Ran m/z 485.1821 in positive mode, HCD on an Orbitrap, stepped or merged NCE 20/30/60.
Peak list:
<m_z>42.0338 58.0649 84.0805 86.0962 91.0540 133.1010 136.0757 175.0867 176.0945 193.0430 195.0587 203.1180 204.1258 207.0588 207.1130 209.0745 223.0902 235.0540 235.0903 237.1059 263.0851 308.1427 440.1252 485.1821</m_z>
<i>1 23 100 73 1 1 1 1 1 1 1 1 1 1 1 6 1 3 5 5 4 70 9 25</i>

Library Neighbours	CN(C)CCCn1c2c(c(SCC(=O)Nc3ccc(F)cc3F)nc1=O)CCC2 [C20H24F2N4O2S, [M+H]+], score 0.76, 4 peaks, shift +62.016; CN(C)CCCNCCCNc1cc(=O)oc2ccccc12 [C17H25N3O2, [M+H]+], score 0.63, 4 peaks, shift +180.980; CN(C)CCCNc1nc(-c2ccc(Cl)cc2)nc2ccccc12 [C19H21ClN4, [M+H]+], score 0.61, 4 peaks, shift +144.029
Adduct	[M+H]+
Formula	C22H27F3N4O3S
Fragments	440.1252 C20H21F3N3O3S+, 308.1427 C15H22N3O2S+, 237.1059 C12H17N2OS+, 235.0903 C12H15N2OS+, 209.0745 C10H13N2OS+, 86.0962 C5H12N+, 84.0805 C5H10N+, 58.0649 C3H8N+
Groups	amide; tertiary amine; thioether; benzene ring; pyrimidine; trifluoromethyl
Smiles	CN(C)CCCn1c2c(c(SCC(=O)Nc3ccc(OC(F)(F)F)cc3)nc1=O)CCCC2
